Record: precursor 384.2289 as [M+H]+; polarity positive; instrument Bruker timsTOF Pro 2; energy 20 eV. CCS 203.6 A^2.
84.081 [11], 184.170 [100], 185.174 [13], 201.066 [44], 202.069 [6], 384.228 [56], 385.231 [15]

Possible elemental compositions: C15H35ClN5O2P (-0.2 ppm), C22H29N3O3 (+1.9 ppm), C12H27F6N7 (-4.1 ppm), C16H30N7O2P (+4.6 ppm); 48 CHNOPSFCl formulas within 10 ppm. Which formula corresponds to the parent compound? C22H29N3O3. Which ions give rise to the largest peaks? 201.066 C11H9N2O2+, 184.170 C11H22NO+, 84.081 C5H10N+. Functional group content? amide, benzene ring, piperidine, pyrimidine. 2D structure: O=C(CCc1nc2ccccc2c(=O)[nH]1)N1CCC(OC2CCCCC2)CC1.
